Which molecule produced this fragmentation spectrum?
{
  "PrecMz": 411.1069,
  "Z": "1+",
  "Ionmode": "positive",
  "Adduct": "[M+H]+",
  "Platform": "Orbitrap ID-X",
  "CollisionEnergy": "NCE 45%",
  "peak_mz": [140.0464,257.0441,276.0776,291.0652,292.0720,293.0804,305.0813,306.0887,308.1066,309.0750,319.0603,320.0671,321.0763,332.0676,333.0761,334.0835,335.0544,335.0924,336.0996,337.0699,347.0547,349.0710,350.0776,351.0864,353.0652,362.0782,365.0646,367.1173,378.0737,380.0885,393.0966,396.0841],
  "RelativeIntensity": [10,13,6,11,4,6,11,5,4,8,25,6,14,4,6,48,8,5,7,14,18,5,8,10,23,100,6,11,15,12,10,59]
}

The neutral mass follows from [M+H]+ as 411.1069 - 1.0073 = 410.0996 Da.
Within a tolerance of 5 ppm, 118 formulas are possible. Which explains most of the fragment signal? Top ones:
C16H19FN6O2S2 +0.3 ppm, 97%
C16H19N4O7P +1.2 ppm, 98%
C22H18O8 -1.3 ppm, 95%
C13H20FN4O8P -1.6 ppm, 97%
C14H21F2N4O4PS +1.7 ppm, 98%
Parsimony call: C22H18O8 (-1.3 ppm, RDBE 14) beats C16H19N4O7P, which covers the fragments equally but needs more heteroatom kinds.
Annotated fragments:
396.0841 C21H16O8+, loss of a methyl radical (CH3)
378.0737 C21H14O7+, loss of CH5O
362.0782 C21H14O6+, loss of CH5O2
353.0652 C19H13O7+, loss of C3H6O
347.0547 C20H11O6+, loss of C2H8O2
334.0835 C20H14O5+, loss of C2H5O3
319.0603 C19H11O5+, loss of C3H8O3
Which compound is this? Dehydropodophyllotoxin, C22H18O8, SMILES COc1cc(-c2c3c(c(O)c4cc5c(cc24)OCO5)COC3=O)cc(OC)c1OC.
Pathway/superclass/class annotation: Shikimates and Phenylpropanoids; Lignans
Documented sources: Hernandia ovigera, Hernandia guianensis, Condea verticillata and others
